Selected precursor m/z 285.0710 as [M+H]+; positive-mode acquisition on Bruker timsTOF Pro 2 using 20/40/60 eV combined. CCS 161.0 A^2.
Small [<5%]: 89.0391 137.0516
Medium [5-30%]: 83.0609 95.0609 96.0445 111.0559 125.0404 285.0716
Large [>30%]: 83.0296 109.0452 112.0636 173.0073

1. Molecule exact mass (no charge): 284.0631
2. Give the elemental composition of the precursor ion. C12H14FN2O3S+
3. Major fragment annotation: 173.0073 C7H6FO2S+, 112.0636 C5H8N2O+, 109.0452 C7H6F+, 95.0609 C5H7N2+, 83.0609 C4H7N2+
4. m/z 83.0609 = C4H7N2+
5. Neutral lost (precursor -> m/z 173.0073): C5H8N2O
6. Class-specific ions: 109.0452 = fluorobenzyl
7. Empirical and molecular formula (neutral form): C12H13FN2O3S
8. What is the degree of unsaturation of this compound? 7
9. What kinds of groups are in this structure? sulfonamide, benzene ring, aryl fluoride
10. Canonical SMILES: Cc1cccc(F)c1S(=O)(=O)NCCc1cnoc1
